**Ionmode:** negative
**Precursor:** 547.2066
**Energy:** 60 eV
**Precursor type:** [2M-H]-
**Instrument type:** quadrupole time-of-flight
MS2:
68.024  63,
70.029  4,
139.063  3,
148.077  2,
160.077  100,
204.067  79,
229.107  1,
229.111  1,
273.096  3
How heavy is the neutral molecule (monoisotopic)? 274.1066
Best-fit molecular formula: C13H14N4O3
What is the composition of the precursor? C26H27N8O6-
Product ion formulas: 204.067 C11H10NO3-, 160.077 C10H10NO-, 139.063 C5H7N4O-, 70.029 C3H4NO-, 68.024 C2H2N3-
Q: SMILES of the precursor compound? n1cnn(CCC(=O)NCc2cccc(C(=O)O)c2)c1
